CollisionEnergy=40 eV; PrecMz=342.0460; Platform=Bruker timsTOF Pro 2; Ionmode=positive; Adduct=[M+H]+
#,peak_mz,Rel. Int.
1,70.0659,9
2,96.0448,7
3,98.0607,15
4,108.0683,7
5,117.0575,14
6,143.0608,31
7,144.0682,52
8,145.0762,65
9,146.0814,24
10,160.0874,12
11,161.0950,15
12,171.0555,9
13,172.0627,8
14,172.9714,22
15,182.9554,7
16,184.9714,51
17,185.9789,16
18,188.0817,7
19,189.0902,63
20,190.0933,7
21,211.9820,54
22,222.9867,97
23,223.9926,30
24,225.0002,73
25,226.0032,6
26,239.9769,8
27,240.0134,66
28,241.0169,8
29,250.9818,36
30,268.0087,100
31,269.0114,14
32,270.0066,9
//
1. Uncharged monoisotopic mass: 341.0375
2. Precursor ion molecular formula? C13H17BrN3O3+
3. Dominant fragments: 268.0087 C10H11BrN3O+, 240.0134 C9H11BrN3+, 222.9867 C9H8BrN2+
4. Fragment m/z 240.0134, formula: C9H11BrN3+
5. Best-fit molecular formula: C13H16BrN3O3
6. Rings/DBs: 7
7. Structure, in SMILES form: CCOC(=O)c1nc(N2CCC(C(N)=O)C2)ccc1Br
